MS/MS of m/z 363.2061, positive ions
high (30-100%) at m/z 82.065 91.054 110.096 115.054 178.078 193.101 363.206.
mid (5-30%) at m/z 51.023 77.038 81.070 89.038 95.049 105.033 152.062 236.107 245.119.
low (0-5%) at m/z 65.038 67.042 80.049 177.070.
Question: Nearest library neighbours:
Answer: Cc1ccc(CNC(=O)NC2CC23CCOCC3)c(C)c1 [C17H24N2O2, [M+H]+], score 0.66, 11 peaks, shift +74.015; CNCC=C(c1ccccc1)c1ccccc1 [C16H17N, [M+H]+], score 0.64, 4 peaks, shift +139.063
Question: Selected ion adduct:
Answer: [M+H]+
Question: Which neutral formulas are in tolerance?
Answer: C15H30N4O4S (+0.1 ppm), C18H27ClN6 (+0.7 ppm), C23H26N2O2 (-1.7 ppm); 21 CHNOPSFCl formulas within 5 ppm
Question: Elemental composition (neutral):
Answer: C23H26N2O2
Question: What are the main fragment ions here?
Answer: 193.101 C15H13+, 110.096 C7H12N+, 82.065 C5H8N+
Question: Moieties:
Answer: tertiary amine, carbamate, benzene ring, piperidine
Question: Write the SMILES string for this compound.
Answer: O=C(OC1CN2CCC1CC2)N1CCc2ccccc2C1c1ccccc1
Question: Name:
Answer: Solifenacin
Question: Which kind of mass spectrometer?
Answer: Orbitrap ID-X, MSn scans merged into one pseudo-MS2
Question: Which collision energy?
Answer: NCE 20/40/45/60 merged
